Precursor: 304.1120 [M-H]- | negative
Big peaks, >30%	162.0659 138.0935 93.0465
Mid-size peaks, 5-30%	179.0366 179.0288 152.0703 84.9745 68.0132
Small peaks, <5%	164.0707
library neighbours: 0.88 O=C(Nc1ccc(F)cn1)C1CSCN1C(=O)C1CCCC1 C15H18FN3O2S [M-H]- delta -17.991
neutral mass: 305.1198
formula: C15H19N3O2S
precursor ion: C15H18N3O2S-
smiles: O=C(Nc1ccccn1)C1CSCN1C(=O)C1CCCC1
instrument: Bruker timsTOF Pro 2
collision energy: 40 eV
ccs: 173.2
